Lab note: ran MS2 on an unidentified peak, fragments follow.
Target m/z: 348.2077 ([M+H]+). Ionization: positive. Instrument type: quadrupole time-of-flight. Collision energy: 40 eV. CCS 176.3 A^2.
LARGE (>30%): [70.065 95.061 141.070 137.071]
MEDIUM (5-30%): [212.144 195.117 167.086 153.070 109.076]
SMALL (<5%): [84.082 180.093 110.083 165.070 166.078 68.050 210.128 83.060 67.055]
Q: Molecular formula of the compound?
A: C22H25N3O
Q: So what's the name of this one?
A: 3-(1-methyl-1H-pyrazol-4-yl)-1-{2-[(naphthalen-1-yl)methyl]pyrrolidin-1-yl}propan-1-one
Q: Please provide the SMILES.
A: Cn1cc(CCC(=O)N2CCCC2Cc2cccc3ccccc23)cn1
